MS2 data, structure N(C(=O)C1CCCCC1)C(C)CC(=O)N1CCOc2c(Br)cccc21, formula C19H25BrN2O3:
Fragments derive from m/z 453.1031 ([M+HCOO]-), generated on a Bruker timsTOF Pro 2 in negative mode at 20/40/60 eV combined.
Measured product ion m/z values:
**Major [30-100%]** 211.9718 [C8H7BrNO-]; 407.0974 [C19H24BrN2O3-]
**Moderate [5-30%]** 78.9192 [Br-]; 126.0926 [C7H12NO-]; 453.1012
**Minor [0-5%]** 280.0026
Ion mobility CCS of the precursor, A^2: 200.9
